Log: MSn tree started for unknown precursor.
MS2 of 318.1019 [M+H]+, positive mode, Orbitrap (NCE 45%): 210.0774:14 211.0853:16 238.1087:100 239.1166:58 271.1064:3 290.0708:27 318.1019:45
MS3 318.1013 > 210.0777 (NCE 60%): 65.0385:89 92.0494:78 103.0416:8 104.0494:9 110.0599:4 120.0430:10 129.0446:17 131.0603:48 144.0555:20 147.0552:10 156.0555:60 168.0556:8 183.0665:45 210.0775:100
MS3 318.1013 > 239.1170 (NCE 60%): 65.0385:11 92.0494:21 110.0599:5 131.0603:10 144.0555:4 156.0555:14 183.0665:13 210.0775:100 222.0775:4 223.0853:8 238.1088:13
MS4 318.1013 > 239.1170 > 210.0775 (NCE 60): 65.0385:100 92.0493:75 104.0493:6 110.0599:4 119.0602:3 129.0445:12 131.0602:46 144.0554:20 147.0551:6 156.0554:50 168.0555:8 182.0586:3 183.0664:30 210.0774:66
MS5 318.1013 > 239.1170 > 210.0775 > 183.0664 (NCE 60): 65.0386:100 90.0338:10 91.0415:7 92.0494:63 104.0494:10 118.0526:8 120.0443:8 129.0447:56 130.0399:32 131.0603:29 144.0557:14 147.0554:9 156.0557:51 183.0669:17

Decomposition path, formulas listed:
C14H16N5O2S+ -(C3H8O2S)-> C11H8N5+
C14H16N5O2S+ -(CH3O2S)-> C13H13N5+ -(C2H5)-> C11H8N5+ -(CHN)-> C10H7N4+
Suggest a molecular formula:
C14H15N5O2S
What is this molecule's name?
9-ethyl-N-(4-methanesulfonylphenyl)-9H-purin-6-amine
Candidate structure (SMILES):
CCn1cnc2c(Nc3ccc(S(C)(=O)=O)cc3)ncnc21
